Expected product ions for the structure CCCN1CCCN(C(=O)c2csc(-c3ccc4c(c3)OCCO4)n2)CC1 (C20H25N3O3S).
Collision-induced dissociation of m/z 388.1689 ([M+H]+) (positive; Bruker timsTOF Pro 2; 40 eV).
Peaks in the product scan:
mz_values = [100.1127, 174.0558, 218.0281, 245.0394, 246.0228, 264.0339, 275.0497, 289.0671, 303.0812, 317.0963, 331.1137, 345.1285, 388.1705]
intensity_values = [3, 5, 7, 5, 100, 5, 8, 4, 24, 2, 2, 7, 3]
ion = ["C6H14N+", "", "C11H8NO2S+", "", "C12H8NO3S+", "C15H8N2OS+", "C13H11N2O3S+", "", "C15H15N2O3S+", "C16H17N2O3S+", "C17H19N2O3S+", "C18H21N2O3S+", "C20H26N3O3S+"]
